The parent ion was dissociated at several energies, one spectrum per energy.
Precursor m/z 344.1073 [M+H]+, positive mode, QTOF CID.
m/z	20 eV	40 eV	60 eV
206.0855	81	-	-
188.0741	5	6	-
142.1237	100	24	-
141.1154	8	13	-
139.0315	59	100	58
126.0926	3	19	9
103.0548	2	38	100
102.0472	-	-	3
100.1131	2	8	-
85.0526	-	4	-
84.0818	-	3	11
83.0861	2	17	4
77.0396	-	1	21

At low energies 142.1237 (C8H16NO+) dominates the spectrum; 103.0548 (C8H7+) does so at high energies.
Fragments: 206.0855 C8H16NO3S+, 142.1237 C8H16NO+, 141.1154 C8H15NO+, 139.0315 C8H8Cl+, 126.0926 C7H12NO+, 103.0548 C8H7+, 84.0818 C5H10N+, 83.0861 C6H11+
Formula: C16H22ClNO3S
Smiles: CC(c1ccc(Cl)cc1)S(=O)(=O)CC(=O)N1CCCC1(C)C
